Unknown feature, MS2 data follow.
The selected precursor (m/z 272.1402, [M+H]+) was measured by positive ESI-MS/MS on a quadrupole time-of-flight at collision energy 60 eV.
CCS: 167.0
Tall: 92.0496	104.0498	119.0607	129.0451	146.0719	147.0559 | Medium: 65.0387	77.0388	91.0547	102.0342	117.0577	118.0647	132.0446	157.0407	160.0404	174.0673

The [M+H]+ assignment implies a neutral mass of 272.1402 - 1.0073 = 271.1329 Da.
The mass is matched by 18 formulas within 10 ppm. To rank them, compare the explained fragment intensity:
C15H17N3O2 +3.1 ppm, 100%
C8H17N9S +0.6 ppm, 89%
C8H14FN9O +8.8 ppm, 87%
Most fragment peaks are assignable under C15H17N3O2, so it is kept (+3.1 ppm, RDBE 9).
Fragment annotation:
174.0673 C9H8N3O+, loss of C6H10O
157.0407 C9H5N2O+, loss of C6H13NO
146.0719 C8H8N3+, loss of C7H10O2
119.0607 C7H7N2+, loss of C8H11NO2
117.0577 C8H7N+, loss of C7H11N2O2
77.0388 C6H5+, loss of C9H13N3O2; phenyl
65.0387 C5H5+, loss of C10H13N3O2
We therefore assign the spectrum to Nc1[nH]nc(C2CCCC2)c1-c1ccc2c(c1)OCO2, a compound of formula C15H17N3O2.
